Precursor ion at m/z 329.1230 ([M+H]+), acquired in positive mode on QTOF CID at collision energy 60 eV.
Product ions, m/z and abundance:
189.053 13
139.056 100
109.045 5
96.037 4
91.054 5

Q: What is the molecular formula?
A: C14H15F3N4O2
Q: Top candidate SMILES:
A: COc1ccc(C(NC(=O)Nc2ccn(C)n2)C(F)(F)F)cc1
Q: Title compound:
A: 3-(1-methyl-1H-pyrazol-3-yl)-1-[2,2,2-trifluoro-1-(4-methoxyphenyl)ethyl]urea
